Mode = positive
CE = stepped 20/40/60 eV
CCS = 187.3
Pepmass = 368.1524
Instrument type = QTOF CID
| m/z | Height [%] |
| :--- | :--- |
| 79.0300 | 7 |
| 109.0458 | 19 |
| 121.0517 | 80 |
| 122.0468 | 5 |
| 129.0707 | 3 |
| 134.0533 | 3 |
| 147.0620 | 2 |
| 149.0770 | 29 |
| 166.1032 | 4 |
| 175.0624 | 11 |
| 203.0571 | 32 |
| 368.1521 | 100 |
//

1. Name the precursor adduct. [M+H]+
2. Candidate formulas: C13H26ClN5O3S (+1.7 ppm), C19H18FN5O2 (+1.8 ppm), C19H21N5OS (-4.2 ppm), C13H23ClFN5O4 (+7.8 ppm); 77 CHNOPSFCl formulas within 10 ppm
3. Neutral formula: C19H18FN5O2
4. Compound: 1-[2-(3-fluorophenyl)pyrrolidin-1-yl]-3-[3-(pyrimidin-2-yl)-1,2,4-oxadiazol-5-yl]propan-1-one
5. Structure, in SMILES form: O=C(CCc1nc(-c2ncccn2)no1)N1CCCC1c1cccc(F)c1
